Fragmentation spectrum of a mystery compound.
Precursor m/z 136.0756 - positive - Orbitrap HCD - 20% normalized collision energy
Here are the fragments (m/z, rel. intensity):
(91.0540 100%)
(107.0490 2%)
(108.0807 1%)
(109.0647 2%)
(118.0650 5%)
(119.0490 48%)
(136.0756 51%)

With [M+H-H2O]+ as the ion type, we get M = 136.0756 + 17.0033 = 153.0789.
2 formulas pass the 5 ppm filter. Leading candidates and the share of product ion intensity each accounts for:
C8H11NO2 -0.6 ppm, 100%
Chosen: C8H11NO2. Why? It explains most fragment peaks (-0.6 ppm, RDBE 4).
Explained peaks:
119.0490 C8H7O+, loss of ammonia (H3N)
118.0650 C8H8N+, loss of water (H2O)
91.0540 C7H7+, loss of CH3NO; benzyl/tropylium
Proposed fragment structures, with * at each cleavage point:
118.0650 *c1ccc(C(*)CN)cc1
Identified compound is Octopamine; C8H11NO2; NCC(O)c1ccc(O)cc1
Classification: Benzenoids > Phenols > 1-hydroxy-2-unsubstituted benzenoids
